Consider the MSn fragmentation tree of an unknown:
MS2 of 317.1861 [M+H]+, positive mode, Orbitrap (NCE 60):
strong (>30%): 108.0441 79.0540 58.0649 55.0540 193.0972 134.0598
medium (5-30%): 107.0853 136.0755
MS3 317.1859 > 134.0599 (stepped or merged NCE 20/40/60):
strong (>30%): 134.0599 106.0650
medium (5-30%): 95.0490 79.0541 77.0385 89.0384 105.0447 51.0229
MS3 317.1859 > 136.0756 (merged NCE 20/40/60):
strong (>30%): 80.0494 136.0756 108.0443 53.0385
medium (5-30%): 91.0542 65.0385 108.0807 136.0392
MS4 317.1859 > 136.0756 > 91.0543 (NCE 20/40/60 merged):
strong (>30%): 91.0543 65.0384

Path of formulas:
C18H25N2O3+ -(C10H17NO2)-> C8H8NO+
C18H25N2O3+ -(C10H15NO2)-> C8H10NO+ -(CH3NO)-> C7H7+
formula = C18H24N2O3
smiles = CN1CCOc2ccc(NC(=O)CCC3CCCC3)cc2C1=O
